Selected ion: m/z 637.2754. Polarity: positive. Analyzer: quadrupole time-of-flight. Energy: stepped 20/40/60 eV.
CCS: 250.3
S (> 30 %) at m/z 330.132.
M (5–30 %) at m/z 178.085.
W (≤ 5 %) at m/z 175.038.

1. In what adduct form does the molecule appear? [2M+Na]+
2. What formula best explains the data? C16H21NO5
3. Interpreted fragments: 330.132 C16H21NNaO5+; 178.085 C8H13NNaO2+
4. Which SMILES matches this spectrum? COc1ccc(C(=O)N(CCC(=O)O)C2CCOCC2)cc1
